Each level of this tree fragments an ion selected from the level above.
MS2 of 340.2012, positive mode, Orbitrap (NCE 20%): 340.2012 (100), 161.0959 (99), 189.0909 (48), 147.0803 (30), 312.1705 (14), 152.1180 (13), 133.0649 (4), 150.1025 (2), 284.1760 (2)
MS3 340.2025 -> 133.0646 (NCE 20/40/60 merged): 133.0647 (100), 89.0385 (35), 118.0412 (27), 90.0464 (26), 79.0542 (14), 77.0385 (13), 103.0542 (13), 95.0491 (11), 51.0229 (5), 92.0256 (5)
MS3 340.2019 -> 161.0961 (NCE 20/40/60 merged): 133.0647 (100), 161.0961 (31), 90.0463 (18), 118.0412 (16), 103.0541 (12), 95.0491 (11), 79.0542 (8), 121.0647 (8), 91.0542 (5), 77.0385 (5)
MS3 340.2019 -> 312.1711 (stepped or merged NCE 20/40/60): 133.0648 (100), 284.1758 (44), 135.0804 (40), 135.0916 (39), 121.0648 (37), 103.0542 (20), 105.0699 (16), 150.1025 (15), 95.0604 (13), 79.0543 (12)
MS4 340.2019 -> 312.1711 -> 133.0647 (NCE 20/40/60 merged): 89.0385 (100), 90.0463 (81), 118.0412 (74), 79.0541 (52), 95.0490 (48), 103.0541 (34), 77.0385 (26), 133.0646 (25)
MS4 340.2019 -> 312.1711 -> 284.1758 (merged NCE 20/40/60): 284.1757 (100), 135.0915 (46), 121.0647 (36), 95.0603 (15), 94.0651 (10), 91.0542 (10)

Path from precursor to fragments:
C20H26N3O2+ -(C11H17N3O)-> C9H9O+
C20H26N3O2+ -(C9H13N3O)-> C11H13O+
C20H26N3O2+ -(C2H4)-> C18H22N3O2+ -(C9H13N3O)-> C9H9O+
C20H26N3O2+ -(C2H4)-> C18H22N3O2+ -(CO)-> C17H22N3O+
In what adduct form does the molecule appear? [M+H]+
Neutral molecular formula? C20H25N3O2
Structure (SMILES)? COc1ccc(C2(C(=O)N3CCC(c4cnn(C)c4)C3)CCC2)cc1
